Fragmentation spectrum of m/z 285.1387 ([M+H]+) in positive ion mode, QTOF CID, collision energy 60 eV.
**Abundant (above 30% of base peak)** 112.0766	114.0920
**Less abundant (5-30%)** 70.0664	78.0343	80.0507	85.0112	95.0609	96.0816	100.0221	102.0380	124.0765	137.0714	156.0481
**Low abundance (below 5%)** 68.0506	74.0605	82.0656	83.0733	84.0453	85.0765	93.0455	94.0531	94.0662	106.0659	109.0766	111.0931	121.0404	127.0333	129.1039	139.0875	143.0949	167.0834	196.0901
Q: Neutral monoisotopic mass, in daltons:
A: 284.1307
Q: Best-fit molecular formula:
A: C12H20N4O2S
Q: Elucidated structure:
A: CC(C)c1nsc(NC2CCCN(CCO)C2=O)n1
